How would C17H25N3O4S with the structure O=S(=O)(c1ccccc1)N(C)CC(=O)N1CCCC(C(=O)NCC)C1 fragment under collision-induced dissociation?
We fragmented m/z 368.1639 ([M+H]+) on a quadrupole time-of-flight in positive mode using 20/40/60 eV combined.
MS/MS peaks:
# dominant (> 30 %)
77.039 [C6H5+] 139.124 [C8H15N2+] 141.001 [C6H5O2S+] 169.134 [C9H17N2O+] 184.043 [C8H10NO2S+] 368.164 [C17H26N3O4S+]
# intermediate (5–30 %)
84.081 [C5H10N+] 112.076 [C6H10NO+] 152.071 [C8H10NO2+] 157.134 [C8H17N2O+] 226.156 [C11H20N3O2+] 227.163
# minor (≤ 5 %)
94.065 [C6H8N+] 126.092 [C7H12NO+] 142.997 350.154 [C17H24N3O3S+]
